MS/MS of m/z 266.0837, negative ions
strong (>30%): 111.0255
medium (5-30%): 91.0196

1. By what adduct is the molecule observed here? [M-H]-
2. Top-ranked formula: C13H14FNO4
3. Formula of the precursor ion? C13H13FNO4-
4. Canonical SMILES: O=C(O)CN(C(=O)COc1ccccc1F)C1CC1
5. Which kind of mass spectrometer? Bruker timsTOF Pro 2
6. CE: 40 eV
7. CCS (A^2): 160.0
